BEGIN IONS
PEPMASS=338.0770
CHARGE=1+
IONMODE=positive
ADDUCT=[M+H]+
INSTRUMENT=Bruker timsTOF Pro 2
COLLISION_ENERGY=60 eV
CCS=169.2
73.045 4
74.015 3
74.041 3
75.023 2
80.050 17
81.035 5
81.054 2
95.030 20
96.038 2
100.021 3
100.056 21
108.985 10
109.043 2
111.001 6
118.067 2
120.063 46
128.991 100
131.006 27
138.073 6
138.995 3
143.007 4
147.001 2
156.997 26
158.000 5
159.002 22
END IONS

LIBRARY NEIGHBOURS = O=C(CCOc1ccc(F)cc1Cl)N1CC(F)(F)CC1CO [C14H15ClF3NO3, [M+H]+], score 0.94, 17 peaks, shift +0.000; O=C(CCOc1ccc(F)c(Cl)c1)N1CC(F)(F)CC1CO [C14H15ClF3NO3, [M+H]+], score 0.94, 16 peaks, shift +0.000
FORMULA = C14H15ClF3NO3
FRAGMENTS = 138.073 C5H10F2NO+, 131.006 C6H5ClF+, 128.991 C6H3ClF+, 120.063 C5H8F2N+, 100.056 C5H7FN+, 73.045 C4H6F+
SMILES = O=C(CCOc1ccc(Cl)c(F)c1)N1CC(F)(F)CC1CO
